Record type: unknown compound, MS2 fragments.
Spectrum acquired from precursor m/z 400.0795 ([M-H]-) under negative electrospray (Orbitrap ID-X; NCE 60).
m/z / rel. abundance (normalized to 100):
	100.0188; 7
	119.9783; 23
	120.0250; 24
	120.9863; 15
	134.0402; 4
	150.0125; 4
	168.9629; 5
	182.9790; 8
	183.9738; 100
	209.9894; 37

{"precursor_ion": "C19H16ClFN5S-", "fragments": "209.9894 C8H5ClN3S-; 183.9738 C6H3ClN3S-; 182.9790 C7H4ClN2S-; 120.0250 C7H3FN-; 100.0188 C7H2N-", "formula": "C19H17ClFN5S", "groups": "tertiary amine, aniline nitrogen, nitrile, benzene ring, piperidine, thiophene, pyrimidine", "smiles": "c1c(Cl)sc2ncnc(NC3CCN(Cc4ccc(F)c(C#N)c4)CC3)c12"}
